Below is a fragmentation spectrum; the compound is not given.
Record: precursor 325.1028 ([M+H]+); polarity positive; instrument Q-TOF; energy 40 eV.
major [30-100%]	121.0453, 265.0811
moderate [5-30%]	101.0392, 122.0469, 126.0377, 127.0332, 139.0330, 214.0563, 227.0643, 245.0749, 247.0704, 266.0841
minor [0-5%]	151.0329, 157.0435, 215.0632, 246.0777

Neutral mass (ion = [M+H]+): 325.1028 - 1.0073 = 324.0955 Da.
Of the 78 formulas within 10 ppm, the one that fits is C15H17FN2O3S (+3.5 ppm, RDBE 8).
Explaining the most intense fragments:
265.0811 C13H14FN2OS+, loss of C2H4O2
247.0704 C13H12FN2S+, loss of C2H6O3
227.0643 C13H11N2S+, loss of C2H7FO3
215.0632 C12H11N2S+, loss of C3H7FO3
214.0563 C12H10N2S+, loss of C3H8FO3
157.0435 C6H9N2OS+, loss of C9H9FO2
151.0329 C7H7N2S+, loss of C8H11FO3
139.0330 C6H7N2S+, loss of C9H11FO3
121.0453 C8H6F+, loss of C7H12N2O3S
Taken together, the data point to c1(F)ccccc1C(C)(OC)C(=O)Nc1nc(CCO)cs1 (C15H17FN2O3S).
